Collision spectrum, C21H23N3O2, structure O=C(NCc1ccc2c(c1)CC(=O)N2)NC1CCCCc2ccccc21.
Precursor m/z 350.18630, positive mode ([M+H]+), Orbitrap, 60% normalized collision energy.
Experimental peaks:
#m/e	Int.	ion
67.05436	2	C5H7+
91.05451	28	C7H7+
103.05468	2	C8H7+
105.07029	15	C8H9+
106.06553	2	C7H8N+
115.05471	3	C9H7+
116.06255	3	C9H8+
117.07032	51	C9H9+
118.06559	60	C8H8N+
130.07829	13	C10H10+
134.06067	20	C8H8NO+
143.08627	8	C11H11+
145.10184	81	C11H13+
146.06071	100	C9H8NO+
